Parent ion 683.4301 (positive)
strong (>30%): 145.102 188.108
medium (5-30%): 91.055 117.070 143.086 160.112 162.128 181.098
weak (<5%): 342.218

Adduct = [2M+H]+
Neutral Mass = 341.2103
Formula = C20H27N3O2
Name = 3-benzyl-N-[(1-cyclopropyl-5-oxopyrrolidin-3-yl)methyl]pyrrolidine-1-carboxamide
Smiles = O=C(NCC1CC(=O)N(C2CC2)C1)N1CCC(Cc2ccccc2)C1
Instrument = Bruker timsTOF Pro 2
Collision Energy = 60 eV
Ccs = 253.7
